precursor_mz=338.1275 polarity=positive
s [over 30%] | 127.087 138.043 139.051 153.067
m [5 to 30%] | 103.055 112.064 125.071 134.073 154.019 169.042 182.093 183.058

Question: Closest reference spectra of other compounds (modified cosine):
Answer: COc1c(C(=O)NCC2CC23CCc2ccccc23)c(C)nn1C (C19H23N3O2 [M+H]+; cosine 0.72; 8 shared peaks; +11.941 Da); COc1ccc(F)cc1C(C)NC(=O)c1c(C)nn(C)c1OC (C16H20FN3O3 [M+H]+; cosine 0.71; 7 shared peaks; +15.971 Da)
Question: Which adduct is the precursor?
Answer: [M+H]+
Question: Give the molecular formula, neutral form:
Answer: C16H20ClN3O3
Question: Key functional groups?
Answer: amide; methoxy; benzene ring; pyrazole; aryl chloride
Question: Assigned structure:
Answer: COc1ccc(Cl)cc1CCNC(=O)c1c(C)nn(C)c1OC
Question: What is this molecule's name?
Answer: N-[2-(5-chloro-2-methoxyphenyl)ethyl]-5-methoxy-1,3-dimethyl-1H-pyrazole-4-carboxamide
Question: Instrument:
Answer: Bruker timsTOF Pro 2
Question: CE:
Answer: 40 eV
Question: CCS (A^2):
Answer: 178.2
